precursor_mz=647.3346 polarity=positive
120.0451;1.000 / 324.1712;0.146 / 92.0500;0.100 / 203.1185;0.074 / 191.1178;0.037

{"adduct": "[2M+H]+", "formula": "C19H21N3O2", "fragments": "324.1712 C19H22N3O2+, 203.1185 C12H15N2O+, 191.1178 C11H15N2O+, 120.0451 C7H6NO+, 92.0500 C6H6N+", "smiles": "CCN(C(=O)c1ccc(C)nc1)C1CCN(c2ccccc2)C1=O", "instrument": "Bruker timsTOF Pro 2", "collision_energy": "60 eV", "ccs": "242.0"}
